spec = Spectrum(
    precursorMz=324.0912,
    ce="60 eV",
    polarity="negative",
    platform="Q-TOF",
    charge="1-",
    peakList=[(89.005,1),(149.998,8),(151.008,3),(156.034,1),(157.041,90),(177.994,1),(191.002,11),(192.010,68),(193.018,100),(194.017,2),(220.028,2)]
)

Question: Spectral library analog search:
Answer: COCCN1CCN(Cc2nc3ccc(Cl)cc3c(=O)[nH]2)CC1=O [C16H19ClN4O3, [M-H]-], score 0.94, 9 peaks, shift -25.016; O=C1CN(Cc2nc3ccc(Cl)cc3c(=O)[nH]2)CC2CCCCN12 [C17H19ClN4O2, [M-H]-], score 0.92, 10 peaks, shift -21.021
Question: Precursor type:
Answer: [M-H]-
Question: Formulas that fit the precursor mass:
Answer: C18H16ClN3O (+0.9 ppm), C15H17ClFN3O2 (-2.6 ppm), C16H15N5OS (-3.9 ppm), C10H19F4NO4S (+4.3 ppm), C21H12FN3 (-9.4 ppm); 57 CHNOPSFCl formulas within 10 ppm
Question: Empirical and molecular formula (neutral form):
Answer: C18H16ClN3O
Question: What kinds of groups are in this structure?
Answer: tertiary amine; benzene ring; pyrimidine; aryl chloride
Question: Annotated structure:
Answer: O=c1[nH]c(CN2CCc3ccccc3C2)nc2cc(Cl)ccc12
